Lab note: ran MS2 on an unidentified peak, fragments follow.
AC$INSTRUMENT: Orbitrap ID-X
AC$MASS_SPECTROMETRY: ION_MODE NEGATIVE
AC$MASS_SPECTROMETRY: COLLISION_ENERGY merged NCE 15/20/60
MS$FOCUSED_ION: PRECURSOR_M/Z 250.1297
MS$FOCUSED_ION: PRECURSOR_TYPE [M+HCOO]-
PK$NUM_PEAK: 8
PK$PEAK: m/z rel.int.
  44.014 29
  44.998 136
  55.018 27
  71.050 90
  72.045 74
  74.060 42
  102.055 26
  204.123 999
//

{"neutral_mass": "205.1314", "precursor_ion": "C10H20NO6-", "fragments": "204.123 C9H18NO4-; 74.060 C3H8NO-; 72.045 C3H6NO-; 71.050 C4H7O-", "neutral_losses": "CH2O2 (formic acid from the adduct) to 204.123", "formula": "C9H19NO4", "rdbe": "1", "class": "Lipids and lipid-like molecules > Fatty Acyls > Fatty amides", "groups": "amide, alcohol", "smiles": "CC(C)(CO)C(O)C(=O)NCCCO"}
